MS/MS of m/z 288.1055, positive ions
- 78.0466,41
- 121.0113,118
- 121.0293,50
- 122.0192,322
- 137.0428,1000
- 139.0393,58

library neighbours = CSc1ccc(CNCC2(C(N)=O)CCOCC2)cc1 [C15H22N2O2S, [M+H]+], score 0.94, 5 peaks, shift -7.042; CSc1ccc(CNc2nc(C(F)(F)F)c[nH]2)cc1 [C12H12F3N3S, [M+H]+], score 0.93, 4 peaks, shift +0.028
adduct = [M+H]+
formula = C16H17NO2S
fragments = 137.0428 C8H9S+, 122.0192 C7H6S+, 121.0113 C7H5S+
rdbe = 9
smiles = Oc1ccccc1C(=O)N(C)Cc1ccc(SC)cc1
instrument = Bruker timsTOF Pro 2
collision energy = 20/40/60 eV combined
ccs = 168.9
